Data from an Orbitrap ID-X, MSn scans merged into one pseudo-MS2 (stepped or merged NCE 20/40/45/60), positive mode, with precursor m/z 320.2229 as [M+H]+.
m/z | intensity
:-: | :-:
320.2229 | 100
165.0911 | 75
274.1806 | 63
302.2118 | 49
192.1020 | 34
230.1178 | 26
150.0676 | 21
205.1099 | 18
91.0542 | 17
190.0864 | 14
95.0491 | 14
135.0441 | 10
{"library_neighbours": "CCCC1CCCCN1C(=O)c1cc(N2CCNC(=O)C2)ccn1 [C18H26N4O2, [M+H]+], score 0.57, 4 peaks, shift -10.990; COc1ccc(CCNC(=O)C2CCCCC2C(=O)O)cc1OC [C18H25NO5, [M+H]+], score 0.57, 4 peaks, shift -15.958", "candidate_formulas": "C12H29N7OS (+0.6 ppm), C16H30FNO4 (-0.8 ppm), C19H29NO3 (+2.8 ppm), C17H31F2NS (+3.4 ppm)", "formula": "C19H29NO3", "fragments": "302.2118 C19H28NO2+, 274.1806 C17H24NO2+, 165.0911 C10H13O2+", "smiles": "COc1cc2c(cc1OC)C1CC(O)C(CC(C)C)CN1CC2"}
